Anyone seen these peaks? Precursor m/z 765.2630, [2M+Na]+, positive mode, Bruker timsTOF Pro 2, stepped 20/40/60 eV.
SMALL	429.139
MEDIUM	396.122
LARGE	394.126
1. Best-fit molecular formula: C18H23F2NO3S
2. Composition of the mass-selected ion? C36H46F4N2NaO6S2+
